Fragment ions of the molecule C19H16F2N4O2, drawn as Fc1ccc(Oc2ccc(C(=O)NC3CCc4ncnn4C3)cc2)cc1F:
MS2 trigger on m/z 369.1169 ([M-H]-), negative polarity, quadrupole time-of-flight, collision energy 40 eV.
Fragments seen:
strong (>30%): 120.058 129.016 [C6H3F2O-] 205.048 [C12H7F2O-]
medium (5-30%): 82.042 163.064 248.053 [C13H8F2NO2-] 288.086 [C16H12F2NO2-] 369.117 [C19H15F2N4O2-]
